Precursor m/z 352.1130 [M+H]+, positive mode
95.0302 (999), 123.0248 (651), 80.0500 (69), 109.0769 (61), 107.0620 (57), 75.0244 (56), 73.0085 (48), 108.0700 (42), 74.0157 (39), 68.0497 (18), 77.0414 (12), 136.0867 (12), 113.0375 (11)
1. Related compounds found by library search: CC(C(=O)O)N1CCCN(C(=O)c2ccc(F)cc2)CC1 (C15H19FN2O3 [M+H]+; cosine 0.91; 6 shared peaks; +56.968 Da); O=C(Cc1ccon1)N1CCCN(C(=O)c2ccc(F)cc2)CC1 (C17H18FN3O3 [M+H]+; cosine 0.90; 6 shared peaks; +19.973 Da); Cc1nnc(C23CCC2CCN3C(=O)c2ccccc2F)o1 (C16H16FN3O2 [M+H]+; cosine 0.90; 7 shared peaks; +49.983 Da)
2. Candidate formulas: C10H17F4N3O6 (+1.1 ppm), C16H18FN3O3S (+1.2 ppm), C15H17N3O7 (-2.6 ppm), C11H22ClN7S2 (-2.7 ppm); 93 CHNOPSFCl formulas within 10 ppm
3. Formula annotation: C16H18FN3O3S
4. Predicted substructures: amide, sulfone, benzene ring, pyrazole, aryl fluoride
5. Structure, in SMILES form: Cn1cc(C2CS(=O)(=O)CCCN2C(=O)c2cccc(F)c2)cn1
6. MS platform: Bruker timsTOF Pro 2
7. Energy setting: 60 eV
8. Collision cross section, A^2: 183.4
